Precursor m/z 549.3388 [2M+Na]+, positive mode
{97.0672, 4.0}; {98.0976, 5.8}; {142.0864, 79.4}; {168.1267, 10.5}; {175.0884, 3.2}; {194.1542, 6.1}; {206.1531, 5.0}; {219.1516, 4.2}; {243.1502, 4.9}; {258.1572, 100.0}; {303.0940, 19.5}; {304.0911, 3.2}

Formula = C13H21N5O
Smiles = CC(C(=O)N1CCCCC1Cc1nn[nH]n1)C1CC1
Instrument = Bruker timsTOF Pro 2
Collision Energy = 60 eV
Ccs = 227.3
